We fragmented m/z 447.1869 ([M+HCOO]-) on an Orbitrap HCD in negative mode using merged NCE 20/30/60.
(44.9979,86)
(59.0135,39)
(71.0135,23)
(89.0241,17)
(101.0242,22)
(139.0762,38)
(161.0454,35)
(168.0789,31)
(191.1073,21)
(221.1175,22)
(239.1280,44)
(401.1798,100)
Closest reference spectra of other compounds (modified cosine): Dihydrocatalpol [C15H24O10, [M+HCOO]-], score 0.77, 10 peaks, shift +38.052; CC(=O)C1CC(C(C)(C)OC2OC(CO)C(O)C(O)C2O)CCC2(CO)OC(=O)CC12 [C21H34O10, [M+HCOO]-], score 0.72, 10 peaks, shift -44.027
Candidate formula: C19H30O9
What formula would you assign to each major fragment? 401.1798 C19H29O9-; 239.1280 C13H19O4-; 168.0789 C9H12O3-; 161.0454 C6H9O5-; 139.0762 C8H11O2-; 71.0135 C3H3O2-; 59.0135 C2H3O2-; 44.9979 CHO2-
Proposed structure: CC(C=CC1(O)C2(C)COC1(C)CC(=O)C2)OC1OC(CO)C(O)C(O)C1O
Identity: Spionoside B
source_family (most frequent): Capparaceae
